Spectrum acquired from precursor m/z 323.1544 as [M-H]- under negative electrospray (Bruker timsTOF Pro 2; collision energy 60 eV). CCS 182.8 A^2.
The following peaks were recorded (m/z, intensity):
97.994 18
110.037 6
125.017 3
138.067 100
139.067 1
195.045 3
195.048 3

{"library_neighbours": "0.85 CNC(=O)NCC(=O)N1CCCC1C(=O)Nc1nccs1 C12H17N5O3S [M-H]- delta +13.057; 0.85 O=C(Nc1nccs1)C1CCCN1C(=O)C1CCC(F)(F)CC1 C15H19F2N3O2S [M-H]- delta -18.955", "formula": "C15H24N4O2S", "rdbe": "6", "smiles": "CC(C)NC(=O)N1CCCC1C(=O)Nc1ncc(C(C)C)s1"}
